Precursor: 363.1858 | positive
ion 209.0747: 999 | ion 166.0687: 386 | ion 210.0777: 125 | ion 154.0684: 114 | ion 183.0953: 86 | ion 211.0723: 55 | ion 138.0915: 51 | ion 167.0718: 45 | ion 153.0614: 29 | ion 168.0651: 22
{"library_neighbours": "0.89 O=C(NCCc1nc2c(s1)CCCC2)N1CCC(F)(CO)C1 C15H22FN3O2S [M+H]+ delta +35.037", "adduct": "[M+H]+", "candidate_formulas": "C26H22N2 (+0.6 ppm), C12H25F3N4O5 (+2.3 ppm), C18H26N4O2S (+2.4 ppm), C17H28ClF5 (-4.0 ppm), C10H22F4N8O2 (-4.6 ppm); 59 CHNOPSFCl formulas within 10 ppm", "formula": "C18H26N4O2S", "precursor_ion": "C18H27N4O2S+", "smiles": "O=C1CCC(NC(=O)NCCc2nc3c(s2)CCCC3)C2(CCC2)N1", "instrument": "Bruker timsTOF Pro 2", "collision_energy": "40 eV", "ccs": "187.7"}
